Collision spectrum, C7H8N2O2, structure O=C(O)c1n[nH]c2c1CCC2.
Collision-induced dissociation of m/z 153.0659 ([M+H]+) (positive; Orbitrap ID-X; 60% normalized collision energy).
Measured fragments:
strong (>30%): 153.0658 135.0551 95.0489 77.0383 67.0413 53.0383
medium (5-30%): 80.0492 51.0227
